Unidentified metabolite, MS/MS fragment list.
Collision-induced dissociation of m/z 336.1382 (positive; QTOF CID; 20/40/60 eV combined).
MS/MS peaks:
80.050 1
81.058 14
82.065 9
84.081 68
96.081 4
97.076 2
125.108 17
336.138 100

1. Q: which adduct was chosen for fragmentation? [M+H]+
2. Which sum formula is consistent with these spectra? C16H21N3O3S
3. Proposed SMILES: O=C1NCCc2ccc(S(=O)(=O)N3CCN4CCCC4C3)cc21
4. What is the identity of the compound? 7-{octahydropyrrolo[1,2-a]pyrazine-2-sulfonyl}-1,2,3,4-tetrahydroisoquinolin-1-one
